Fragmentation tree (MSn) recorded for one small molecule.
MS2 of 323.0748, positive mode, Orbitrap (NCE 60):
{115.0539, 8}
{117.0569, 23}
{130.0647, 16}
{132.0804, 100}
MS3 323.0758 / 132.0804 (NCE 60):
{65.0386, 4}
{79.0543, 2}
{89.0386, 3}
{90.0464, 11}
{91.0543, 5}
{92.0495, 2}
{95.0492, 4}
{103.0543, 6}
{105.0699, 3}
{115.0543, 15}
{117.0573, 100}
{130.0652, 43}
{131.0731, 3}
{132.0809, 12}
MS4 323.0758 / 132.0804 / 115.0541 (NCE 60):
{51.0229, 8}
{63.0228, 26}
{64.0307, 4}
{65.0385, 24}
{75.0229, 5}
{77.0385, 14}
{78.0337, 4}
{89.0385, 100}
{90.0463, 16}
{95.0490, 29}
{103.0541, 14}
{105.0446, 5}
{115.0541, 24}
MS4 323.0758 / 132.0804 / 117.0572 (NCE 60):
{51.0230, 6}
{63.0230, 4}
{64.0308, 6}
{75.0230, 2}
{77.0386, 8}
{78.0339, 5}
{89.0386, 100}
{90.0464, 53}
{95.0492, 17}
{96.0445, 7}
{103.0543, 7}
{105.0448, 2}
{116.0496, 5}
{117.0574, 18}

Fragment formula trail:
C16H14ClF2N2O+, minus C7H4ClF2NO gives C9H10N+, minus H3N gives C9H7+
C16H14ClF2N2O+, minus C7H4ClF2NO gives C9H10N+, minus CH3 gives C8H7N+
- How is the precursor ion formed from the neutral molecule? [M+H]+
- What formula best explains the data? C16H13ClF2N2O
- Give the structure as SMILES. c1(C(=O)NC2CCc3ncccc3C2)cc(F)c(Cl)cc1F
